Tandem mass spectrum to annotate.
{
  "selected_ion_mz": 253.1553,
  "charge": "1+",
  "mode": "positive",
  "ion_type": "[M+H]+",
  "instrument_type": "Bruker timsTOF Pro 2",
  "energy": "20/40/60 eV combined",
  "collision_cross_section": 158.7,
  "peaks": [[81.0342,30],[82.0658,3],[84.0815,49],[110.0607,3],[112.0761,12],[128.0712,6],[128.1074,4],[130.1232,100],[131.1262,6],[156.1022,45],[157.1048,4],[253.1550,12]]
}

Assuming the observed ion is [M+H]+, M is 253.1553 - 1.0073 = 252.1480 Da.
For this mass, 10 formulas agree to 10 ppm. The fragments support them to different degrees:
C10H21FN2O4 -2.0 ppm, 59%
C13H20N2O3 +2.5 ppm, 97%
C11H22F2N2S +3.4 ppm, 21%
C8H21ClN6O +5.9 ppm, 59%
C7H21N6O2P +6.6 ppm, 67%
Top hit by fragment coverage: C13H20N2O3 [+2.5 ppm, RDBE 5]
The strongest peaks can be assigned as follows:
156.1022 C8H14NO2+, loss of C5H7NO
130.1232 C7H16NO+, loss of C6H5NO2
112.0761 C6H10NO+, loss of C7H11NO2
84.0815 C5H10N+, loss of C8H11NO3
81.0342 C5H5O+, loss of C8H16N2O2
These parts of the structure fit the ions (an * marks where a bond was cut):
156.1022 *C(=O)N1CCC(COCC)C1
130.1232 *N1CCC(COCC)C1
84.0815 *CC1CCN(*)C1
81.0342 *Cc1ccoc1
The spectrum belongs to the C13H20N2O3 compound CCOCC1CCN(C(=O)NCc2ccoc2)C1.
Record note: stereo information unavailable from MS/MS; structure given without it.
